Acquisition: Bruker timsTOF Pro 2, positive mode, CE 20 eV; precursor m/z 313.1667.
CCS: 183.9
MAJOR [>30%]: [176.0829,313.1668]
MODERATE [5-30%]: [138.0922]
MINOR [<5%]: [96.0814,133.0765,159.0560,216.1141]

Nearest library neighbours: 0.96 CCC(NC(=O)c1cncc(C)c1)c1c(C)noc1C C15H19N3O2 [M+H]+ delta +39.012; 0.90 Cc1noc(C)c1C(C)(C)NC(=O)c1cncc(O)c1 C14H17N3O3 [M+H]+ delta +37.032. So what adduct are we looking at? [M+H]+. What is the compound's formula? C17H20N4O2. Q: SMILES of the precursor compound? Cc1noc(C)c1C(C)(C)NC(=O)c1ccc2c(c1)ncn2C. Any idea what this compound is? N-[2-(3,5-dimethyl-1,2-oxazol-4-yl)propan-2-yl]-1-methyl-1H-1,3-benzodiazole-5-carboxamide.
